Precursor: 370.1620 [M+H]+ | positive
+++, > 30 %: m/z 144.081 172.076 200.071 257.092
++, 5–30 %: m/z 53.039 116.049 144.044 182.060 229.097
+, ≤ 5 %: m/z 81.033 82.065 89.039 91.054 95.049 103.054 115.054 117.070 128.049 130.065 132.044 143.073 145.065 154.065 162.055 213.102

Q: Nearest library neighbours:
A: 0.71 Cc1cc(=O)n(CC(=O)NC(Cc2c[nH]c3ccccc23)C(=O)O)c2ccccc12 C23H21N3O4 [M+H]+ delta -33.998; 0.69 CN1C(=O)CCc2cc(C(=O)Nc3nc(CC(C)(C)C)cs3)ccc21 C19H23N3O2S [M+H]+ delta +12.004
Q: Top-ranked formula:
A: C17H19N7O3
Q: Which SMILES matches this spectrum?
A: CC12CCC(=O)N1c1ccccc1C(=O)N2CC(=O)NCCn1ncnn1
Q: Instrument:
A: Orbitrap ID-X, MSn scans merged into one pseudo-MS2
Q: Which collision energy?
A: NCE 15/20/40/60 merged
